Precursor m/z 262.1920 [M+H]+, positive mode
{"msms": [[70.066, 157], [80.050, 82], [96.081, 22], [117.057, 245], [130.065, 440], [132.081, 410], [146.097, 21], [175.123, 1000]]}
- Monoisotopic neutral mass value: 261.1841
- Formula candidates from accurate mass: C12H24FN3O2 (-2.0 ppm), C15H23N3O (+2.3 ppm), C14H28ClNO (-4.7 ppm), C8H20FN9 (+8.2 ppm); 5 CHNOPSFCl formulas within 10 ppm
- Molecular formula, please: C15H23N3O
- functional_groups: amide, tertiary amine, pyridine, piperidine
- Structure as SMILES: CCCNC(=O)CN1CCC(c2ccncc2)CC1
- MS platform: Bruker timsTOF Pro 2
- Which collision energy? 40 eV
- Collision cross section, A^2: 172.2
